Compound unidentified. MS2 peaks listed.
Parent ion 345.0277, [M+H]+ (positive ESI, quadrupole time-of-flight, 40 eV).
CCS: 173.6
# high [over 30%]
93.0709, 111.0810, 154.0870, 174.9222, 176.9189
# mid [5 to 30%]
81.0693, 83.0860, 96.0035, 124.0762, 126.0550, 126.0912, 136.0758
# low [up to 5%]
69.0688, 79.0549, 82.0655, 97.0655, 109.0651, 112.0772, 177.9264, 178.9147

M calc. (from [M+H]+): 345.0277 - 1.0073 = 344.0204 Da
Allowing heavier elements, C13H17BrN2O2S fits at +2.9 ppm (RDBE 6).
Annotated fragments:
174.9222 C5H4BrS+, loss of C8H14N2O2
154.0870 C8H12NO2+, loss of C5H6BrNS
126.0912 C7H12NO+, loss of C6H6BrNOS
126.0550 C6H8NO2+, loss of C7H10BrNS
124.0762 C7H10NO+, loss of C6H8BrNOS
111.0810 C7H11O+, loss of C6H7BrN2OS
93.0709 C7H9+, loss of C6H9BrN2O2S
83.0860 C6H11+, loss of C7H7BrN2O2S
81.0693 C6H9+, loss of C7H9BrN2O2S
Cleavage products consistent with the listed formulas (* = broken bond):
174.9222 *Cc1ccc(Br)s1
154.0870 *C(=O)N1CCC2(CCOC2)C1
126.0912 *N1CCC2(CCOC2)C1
124.0762 *N1CCC2(CCOC2)C1
Confirmed: O=C(NCc1ccc(Br)s1)N1CCC2(CCOC2)C1 (C13H17BrN2O2S).
